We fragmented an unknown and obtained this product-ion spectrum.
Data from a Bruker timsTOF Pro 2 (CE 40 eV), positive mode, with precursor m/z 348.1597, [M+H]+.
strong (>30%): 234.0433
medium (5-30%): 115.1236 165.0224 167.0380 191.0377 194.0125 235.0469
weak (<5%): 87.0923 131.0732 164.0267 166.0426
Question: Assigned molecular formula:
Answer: C17H22ClN5O
Question: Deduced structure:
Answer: Cc1cc(NC(=O)N2CCCN(C)CC2)nn1-c1ccc(Cl)cc1
